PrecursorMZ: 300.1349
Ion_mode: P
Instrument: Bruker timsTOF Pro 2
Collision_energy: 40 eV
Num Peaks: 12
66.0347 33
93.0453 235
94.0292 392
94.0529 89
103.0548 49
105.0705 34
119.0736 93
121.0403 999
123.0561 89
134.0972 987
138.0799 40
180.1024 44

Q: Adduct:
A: [M+H]+
Q: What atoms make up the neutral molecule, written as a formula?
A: C16H17N3O3
Q: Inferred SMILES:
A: Cc1ncncc1C(=O)N(C)C(Cc1ccccc1)C(=O)O
